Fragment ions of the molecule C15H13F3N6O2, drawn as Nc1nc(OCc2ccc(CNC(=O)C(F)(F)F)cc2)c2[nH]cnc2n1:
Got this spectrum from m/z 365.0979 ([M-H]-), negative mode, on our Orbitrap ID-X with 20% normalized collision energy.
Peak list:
M/Z height
149.0343 100
365.0965 80
295.0940 52
150.0422 31
322.0909 29
252.0885 16
68.9957 7
214.0484 2
